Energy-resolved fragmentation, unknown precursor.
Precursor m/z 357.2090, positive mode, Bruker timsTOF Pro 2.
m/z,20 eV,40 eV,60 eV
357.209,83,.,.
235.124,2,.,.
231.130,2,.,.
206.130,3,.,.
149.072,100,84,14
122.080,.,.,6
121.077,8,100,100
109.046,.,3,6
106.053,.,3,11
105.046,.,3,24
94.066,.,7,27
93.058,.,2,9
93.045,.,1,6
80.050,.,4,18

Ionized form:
[M+H]+
What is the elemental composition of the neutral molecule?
C20H25FN4O
Putative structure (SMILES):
Cn1ncc(C(=O)N2CCCN(Cc3ccc(F)cc3)CC2)c1C1CC1
